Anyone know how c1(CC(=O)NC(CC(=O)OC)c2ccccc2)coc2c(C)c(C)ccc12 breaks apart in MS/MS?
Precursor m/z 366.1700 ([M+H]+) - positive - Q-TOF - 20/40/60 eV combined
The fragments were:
77.0387 = 8, 91.0546 = 13, 103.0546 = 5, 106.0656 = 14, 116.0625 = 3, 121.0654 = 100, 131.0497 = 9, 131.0862 = 4, 159.0811 = 41, 163.0758 = 5, 187.0760 = 18, 204.1027 = 25, 247.1121 = 5, 292.1339 = 18, 334.1437 = 4
